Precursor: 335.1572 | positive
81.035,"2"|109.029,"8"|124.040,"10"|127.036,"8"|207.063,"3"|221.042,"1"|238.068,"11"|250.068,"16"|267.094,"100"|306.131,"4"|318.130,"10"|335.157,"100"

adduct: [M+H]+
candidate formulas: C9H23FN4O8 (-0.2 ppm), C9H22F3N6O2P (+1.6 ppm), C18H20F2N2O2 (+1.9 ppm), C8H18F4N8O2 (+3.1 ppm), C13H23FN4O3S (+7.3 ppm); 51 CHNOPSFCl formulas within 10 ppm
formula: C18H20F2N2O2
fragments: 318.130 C18H18F2NO2+, 267.094 C13H13F2N2O2+, 250.068 C13H10F2NO2+, 238.068 C12H10F2NO2+, 124.040 C6H6NO2+
smiles: NCc1cc(C(=O)N(Cc2cc(F)ccc2F)C2CCCC2)co1
instrument: Bruker timsTOF Pro 2
collision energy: 20 eV
ccs: 177.6
